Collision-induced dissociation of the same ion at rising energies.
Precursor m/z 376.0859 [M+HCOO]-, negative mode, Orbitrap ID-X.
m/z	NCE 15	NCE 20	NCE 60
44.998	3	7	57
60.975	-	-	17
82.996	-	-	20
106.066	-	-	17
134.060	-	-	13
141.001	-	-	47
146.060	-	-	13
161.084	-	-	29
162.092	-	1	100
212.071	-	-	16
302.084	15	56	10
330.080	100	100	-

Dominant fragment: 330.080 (C17H16NO4S-) at low energy, 162.092 (C10H12NO-) at high energy.
Formula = C17H17NO4S
Smiles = CCC(=O)Nc1cc(C(=O)OCC(=O)c2cccs2)ccc1C
